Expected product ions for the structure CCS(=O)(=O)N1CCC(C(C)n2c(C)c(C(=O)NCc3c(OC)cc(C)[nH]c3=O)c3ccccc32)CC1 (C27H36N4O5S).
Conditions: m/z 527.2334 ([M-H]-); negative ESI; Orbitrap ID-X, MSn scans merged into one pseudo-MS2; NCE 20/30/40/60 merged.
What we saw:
41.9983 / 12 "CNO-";
63.9622 / 13 "O2S-";
64.0191 / 3;
93.0014 / 8 "C2H5O2S-";
95.0375 / 3 "C5H5NO-";
107.0376 / 2 "C6H5NO-";
123.0324 / 8 "C6H5NO2-";
129.0583 / 10 "C9H7N-";
130.0661 / 72 "C9H8N-";
135.0325 / 15 "C7H5NO2-";
138.0559 / 14 "C7H8NO2-";
150.0560 / 9 "C8H8NO2-";
154.0536 / 4;
155.0614 / 12 "C10H7N2-";
173.0718 / 68 "C10H9N2O-";
284.1761 / 5 "C17H22N3O-";
376.1685 / 89 "C19H26N3O3S-";
527.2312 / 100 "C27H35N4O5S-"
